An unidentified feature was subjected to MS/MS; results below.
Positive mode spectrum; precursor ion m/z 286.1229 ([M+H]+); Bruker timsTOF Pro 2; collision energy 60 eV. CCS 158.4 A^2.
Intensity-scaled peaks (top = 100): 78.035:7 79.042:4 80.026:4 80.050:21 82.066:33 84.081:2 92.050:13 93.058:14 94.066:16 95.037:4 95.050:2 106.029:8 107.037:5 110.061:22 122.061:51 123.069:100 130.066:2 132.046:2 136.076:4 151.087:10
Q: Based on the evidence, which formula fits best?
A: C12H19N3O3S
Q: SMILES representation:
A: CNS(=O)(=O)C1CCN(Cc2cc(OC)ccn2)C1
Q: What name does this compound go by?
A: 1-[(4-methoxypyridin-2-yl)methyl]-N-methylpyrrolidine-3-sulfonamide
